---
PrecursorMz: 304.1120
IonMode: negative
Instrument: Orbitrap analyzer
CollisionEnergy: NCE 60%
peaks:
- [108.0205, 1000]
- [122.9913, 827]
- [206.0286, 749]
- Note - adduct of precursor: [M-H]-
- What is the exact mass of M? 305.1198
- Give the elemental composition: C15H19N3O2S
- Fragmentation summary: 122.9913 C6H3OS-, 108.0205 C4H2N3O-
- Ring/double-bond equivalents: 8
- What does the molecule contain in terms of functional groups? amide; thiophene; pyrazole
- SMILES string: O=C(Cc1ccsc1)Nc1cnn(CC2CCCCO2)c1
